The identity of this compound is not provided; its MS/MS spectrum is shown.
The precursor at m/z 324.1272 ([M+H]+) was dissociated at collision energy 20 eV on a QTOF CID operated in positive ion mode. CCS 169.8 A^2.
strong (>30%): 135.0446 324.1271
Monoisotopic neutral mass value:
323.1191
Precursor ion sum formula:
C16H22NO4S+
Annotate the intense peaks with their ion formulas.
135.0446 C8H7O2+
Give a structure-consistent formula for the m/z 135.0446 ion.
C8H7O2+
Which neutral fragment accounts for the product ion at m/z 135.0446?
C8H15NO2S
Give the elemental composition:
C16H21NO4S
How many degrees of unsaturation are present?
7
Can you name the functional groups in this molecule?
sulfone, tertiary amine, benzene ring, piperidine
Which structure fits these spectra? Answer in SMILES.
O=S1(=O)CCC2(CCCN(Cc3cccc4c3OCO4)C2)C1
